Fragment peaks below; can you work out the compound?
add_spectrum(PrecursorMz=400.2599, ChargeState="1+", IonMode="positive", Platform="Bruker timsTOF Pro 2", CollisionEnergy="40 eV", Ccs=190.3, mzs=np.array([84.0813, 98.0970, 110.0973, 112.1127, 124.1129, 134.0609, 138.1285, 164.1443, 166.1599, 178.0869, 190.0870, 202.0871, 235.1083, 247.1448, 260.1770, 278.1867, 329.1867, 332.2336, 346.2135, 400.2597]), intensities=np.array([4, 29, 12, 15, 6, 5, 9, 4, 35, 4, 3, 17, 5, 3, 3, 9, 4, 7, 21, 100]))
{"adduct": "[M+H]+", "formula": "C23H33N3O3", "smiles": "CC(NC(=O)COc1cccc(NC(=O)C2CC2)c1)C1CCCN(C2CCC2)C1", "name": "N-[3-({[1-(1-cyclobutylpiperidin-3-yl)ethyl]carbamoyl}methoxy)phenyl]cyclopropanecarboxamide"}
